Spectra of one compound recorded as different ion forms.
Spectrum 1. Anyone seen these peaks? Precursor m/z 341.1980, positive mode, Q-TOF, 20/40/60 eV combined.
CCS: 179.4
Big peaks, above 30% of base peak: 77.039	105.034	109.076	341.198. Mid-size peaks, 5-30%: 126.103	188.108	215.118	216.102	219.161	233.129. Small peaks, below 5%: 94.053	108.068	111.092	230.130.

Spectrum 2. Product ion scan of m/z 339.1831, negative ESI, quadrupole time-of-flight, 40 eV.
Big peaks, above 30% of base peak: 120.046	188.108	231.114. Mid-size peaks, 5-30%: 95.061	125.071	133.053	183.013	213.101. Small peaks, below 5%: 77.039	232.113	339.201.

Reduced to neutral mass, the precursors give 340.1907 from 341.1980 as [M+H]+; 340.1904 from 339.1831 as [M-H]-.
Question: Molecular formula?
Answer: C19H24N4O2
Question: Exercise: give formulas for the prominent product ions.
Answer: from the [M+H]+ precursor, 233.129 C13H17N2O2+, 126.103 C6H12N3+, 109.076 C6H9N2+, 105.034 C7H5O+, 77.039 C6H5+
Question: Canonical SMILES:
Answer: c1c(CC)n[nH]c1CNC(=O)C1CCN(C(=O)c2ccccc2)CC1
